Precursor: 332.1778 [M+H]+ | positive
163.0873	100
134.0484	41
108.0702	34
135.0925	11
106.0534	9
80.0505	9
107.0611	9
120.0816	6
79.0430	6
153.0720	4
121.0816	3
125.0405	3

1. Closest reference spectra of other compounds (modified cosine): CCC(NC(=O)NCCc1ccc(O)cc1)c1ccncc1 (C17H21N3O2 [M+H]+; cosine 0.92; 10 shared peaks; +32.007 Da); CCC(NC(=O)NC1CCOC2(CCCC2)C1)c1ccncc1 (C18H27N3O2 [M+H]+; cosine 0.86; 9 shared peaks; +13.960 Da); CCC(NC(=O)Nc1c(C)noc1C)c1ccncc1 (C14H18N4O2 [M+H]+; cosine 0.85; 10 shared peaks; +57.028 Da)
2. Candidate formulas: C18H22FN3O2 (+2.8 ppm), C13H28F2NO4P (-5.7 ppm), C11H27F2N5S2 (+8.8 ppm); 37 CHNOPSFCl formulas within 10 ppm
3. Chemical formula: C18H22FN3O2
4. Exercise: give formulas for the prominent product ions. 153.0720 C9H10FO+; 125.0405 C7H6FO+
5. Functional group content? urea; benzene ring; pyridine; aryl fluoride
6. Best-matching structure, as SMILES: CCC(NC(=O)NC(C)COc1ccccc1F)c1ccncc1
7. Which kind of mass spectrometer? Bruker timsTOF Pro 2
8. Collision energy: 40 eV
9. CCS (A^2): 181.5
